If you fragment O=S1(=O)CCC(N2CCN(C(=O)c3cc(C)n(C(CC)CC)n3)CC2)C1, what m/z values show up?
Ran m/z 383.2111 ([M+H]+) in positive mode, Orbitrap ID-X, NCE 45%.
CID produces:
{"moz": [109.0393,127.0498,135.0437,152.0816,179.1178,197.1283,205.1005], "height": [78,100,12,6,14,78,9], "ion": ["C5H5N2O+","","","C7H10N3O+","C10H15N2O+","","C8H17N2O2S+"]}
